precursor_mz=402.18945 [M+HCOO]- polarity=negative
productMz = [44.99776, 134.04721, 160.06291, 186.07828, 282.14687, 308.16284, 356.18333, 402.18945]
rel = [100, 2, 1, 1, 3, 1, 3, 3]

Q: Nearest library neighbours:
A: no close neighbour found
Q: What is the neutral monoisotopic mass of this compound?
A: 357.1913
Q: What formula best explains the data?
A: C17H23N7O2
Q: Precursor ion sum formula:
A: C18H24N7O4-
Q: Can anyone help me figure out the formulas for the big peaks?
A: 356.18333 C17H22N7O2-, 282.14687 C14H16N7-
Q: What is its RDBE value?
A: 10
Q: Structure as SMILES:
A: C1CCN(c2ncnc3c2ncn3C(CO)CO)C1c1c(C)n[nH]c1C
Q: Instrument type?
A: Orbitrap ID-X, MSn scans merged into one pseudo-MS2
Q: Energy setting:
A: NCE 15/20/40/60 merged
